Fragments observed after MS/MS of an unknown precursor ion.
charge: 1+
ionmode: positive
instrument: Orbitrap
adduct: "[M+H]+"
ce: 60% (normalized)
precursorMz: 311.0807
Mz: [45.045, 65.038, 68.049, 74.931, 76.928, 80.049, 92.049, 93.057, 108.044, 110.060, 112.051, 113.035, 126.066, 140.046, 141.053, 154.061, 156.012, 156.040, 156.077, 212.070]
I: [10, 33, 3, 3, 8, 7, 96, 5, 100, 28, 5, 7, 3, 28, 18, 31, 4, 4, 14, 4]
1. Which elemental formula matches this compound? C12H14N4O4S
2. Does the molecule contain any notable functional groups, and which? methoxy; aniline nitrogen; sulfonamide; benzene ring; pyrimidine
3. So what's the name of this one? Sulfadoxine
4. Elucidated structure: COc1ncnc(NS(=O)(=O)c2ccc(N)cc2)c1OC
